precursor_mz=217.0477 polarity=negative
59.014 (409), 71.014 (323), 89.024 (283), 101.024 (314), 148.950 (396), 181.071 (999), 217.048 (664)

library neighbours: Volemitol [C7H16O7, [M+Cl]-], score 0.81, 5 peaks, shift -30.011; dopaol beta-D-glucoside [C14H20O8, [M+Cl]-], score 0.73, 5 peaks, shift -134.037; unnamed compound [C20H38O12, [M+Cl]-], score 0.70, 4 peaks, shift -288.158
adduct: [M+Cl]-
neutral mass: 182.0790
formula: C6H14O6
fragments: 181.071 C6H13O6-, 101.024 C4H5O3-, 89.024 C3H5O3-, 71.014 C3H3O2-, 59.014 C2H3O2-
class: Carbohydrates and carbohydrate conjugates
np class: Carbohydrates / Saccharides / Monosaccharides
smiles: OCC(O)C(O)C(O)C(O)CO
instrument: Orbitrap ID-X, MSn scans merged into one pseudo-MS2
collision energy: merged NCE 15/20/40/60
